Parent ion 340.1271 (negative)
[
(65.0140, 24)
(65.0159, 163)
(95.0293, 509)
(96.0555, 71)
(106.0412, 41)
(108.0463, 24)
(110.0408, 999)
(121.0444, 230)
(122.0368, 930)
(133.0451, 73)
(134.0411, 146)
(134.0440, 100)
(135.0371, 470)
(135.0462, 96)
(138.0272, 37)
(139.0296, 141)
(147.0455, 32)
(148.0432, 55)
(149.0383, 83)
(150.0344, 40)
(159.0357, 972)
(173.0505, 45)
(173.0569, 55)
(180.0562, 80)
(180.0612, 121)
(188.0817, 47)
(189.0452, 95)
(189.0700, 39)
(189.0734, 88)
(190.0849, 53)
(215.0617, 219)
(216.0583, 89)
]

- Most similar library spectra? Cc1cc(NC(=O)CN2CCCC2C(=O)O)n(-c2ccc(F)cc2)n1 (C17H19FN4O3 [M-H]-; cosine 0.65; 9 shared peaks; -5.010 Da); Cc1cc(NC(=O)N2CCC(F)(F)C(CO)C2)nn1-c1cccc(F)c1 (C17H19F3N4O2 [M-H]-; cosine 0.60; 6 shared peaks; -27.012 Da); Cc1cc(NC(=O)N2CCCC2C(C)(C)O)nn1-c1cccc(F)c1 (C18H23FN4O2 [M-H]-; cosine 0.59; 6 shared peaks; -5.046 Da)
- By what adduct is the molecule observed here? [M-H]-
- What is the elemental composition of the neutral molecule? C19H17F2N3O
- Annotated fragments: 216.0583 C11H7FN3O-, 180.0562 C11H6N3-, 159.0357 C9H4FN2-, 139.0296 C9H3N2-, 133.0451 C9H6F-, 122.0368 C5H4N3O-, 121.0444 C8H6F-, 95.0293 C6H4F-
- Unsaturation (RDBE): 12
- Which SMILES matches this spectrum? Cc1cc(NC(=O)CCc2ccc(F)cc2)n(-c2ccc(F)cc2)n1
- MS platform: Bruker timsTOF Pro 2
- Energy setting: 60 eV
- Collision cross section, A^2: 183.2
